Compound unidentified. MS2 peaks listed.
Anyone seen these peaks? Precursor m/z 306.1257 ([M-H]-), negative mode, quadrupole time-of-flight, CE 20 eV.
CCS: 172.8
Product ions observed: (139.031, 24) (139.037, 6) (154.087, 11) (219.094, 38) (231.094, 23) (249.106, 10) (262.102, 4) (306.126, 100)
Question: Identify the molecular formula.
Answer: C15H18FN3O3
Question: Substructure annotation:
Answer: amide; pyridine; pyrrolidine; aryl fluoride
Question: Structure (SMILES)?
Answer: CNC(=O)C12CCOCC1CN(C(=O)c1ccc(F)cn1)C2
